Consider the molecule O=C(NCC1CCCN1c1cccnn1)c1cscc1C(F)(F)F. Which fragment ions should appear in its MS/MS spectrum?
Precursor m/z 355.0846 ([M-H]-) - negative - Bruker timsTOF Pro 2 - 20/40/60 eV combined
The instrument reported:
(150.984, 1000); (355.084, 176); (80.980, 162)
(130.977, 115); (110.971, 37)
CCS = 177.2
